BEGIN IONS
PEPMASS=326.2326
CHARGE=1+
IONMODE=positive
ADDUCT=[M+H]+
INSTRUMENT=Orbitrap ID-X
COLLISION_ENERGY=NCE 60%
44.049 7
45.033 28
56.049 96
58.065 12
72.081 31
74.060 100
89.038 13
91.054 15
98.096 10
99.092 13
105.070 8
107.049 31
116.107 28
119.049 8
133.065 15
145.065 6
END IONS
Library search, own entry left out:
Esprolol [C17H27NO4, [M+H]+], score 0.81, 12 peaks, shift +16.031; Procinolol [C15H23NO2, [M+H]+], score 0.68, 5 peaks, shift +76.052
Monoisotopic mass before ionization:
325.2253
Deduce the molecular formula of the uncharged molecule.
C18H31NO4
Fragment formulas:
107.049 C7H7O+; 74.060 C3H8NO+; 56.049 C3H6N+
Calculate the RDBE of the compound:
4
Which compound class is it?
Benzenoids > Benzene and substituted derivatives > Benzylethers
SMILES:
CC(C)NCC(O)COc1ccc(COCCOC(C)C)cc1
What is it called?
Bisoprolol
